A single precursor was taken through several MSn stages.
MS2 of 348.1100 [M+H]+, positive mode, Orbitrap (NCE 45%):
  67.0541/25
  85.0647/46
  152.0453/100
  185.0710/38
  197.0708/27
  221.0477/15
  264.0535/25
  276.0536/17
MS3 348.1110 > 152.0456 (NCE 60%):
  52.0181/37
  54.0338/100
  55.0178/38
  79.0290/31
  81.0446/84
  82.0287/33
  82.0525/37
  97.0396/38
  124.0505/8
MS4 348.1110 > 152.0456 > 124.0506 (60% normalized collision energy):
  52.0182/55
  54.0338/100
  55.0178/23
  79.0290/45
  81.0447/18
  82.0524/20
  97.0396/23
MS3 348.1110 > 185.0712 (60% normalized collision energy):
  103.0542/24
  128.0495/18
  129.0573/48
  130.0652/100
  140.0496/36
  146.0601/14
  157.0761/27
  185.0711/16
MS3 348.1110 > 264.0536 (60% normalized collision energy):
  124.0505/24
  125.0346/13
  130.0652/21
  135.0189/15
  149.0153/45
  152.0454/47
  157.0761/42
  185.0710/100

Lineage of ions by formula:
C17H19ClN3O3+ -(C11H13ClO)-> C6H6N3O2+ -(CO)-> C5H6N3O+
C17H19ClN3O3+ -(C6H10ClNO2)-> C11H9N2O+
C17H19ClN3O3+ -(C5H8O)-> C12H11ClN3O2+
FORMULA: C17H18ClN3O3
SMILES: O=C1NC2=C(C(=O)N(CC3CCCO3)C2)C(c2ccccc2Cl)N1
